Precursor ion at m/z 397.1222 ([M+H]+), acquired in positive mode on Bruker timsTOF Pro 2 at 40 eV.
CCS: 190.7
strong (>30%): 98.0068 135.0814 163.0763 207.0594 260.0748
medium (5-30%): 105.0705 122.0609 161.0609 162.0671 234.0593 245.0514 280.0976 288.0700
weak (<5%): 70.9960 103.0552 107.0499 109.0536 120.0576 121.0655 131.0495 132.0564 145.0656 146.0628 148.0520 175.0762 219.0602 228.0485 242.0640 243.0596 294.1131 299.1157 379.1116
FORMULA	C21H20N2O4S
SMILES	COc1ccc2c(c1)CC(C(=O)Nc1cccc(OCc3cscn3)c1)CO2
NAME	6-methoxy-N-{3-[(1,3-thiazol-4-yl)methoxy]phenyl}-3,4-dihydro-2H-1-benzopyran-3-carboxamide
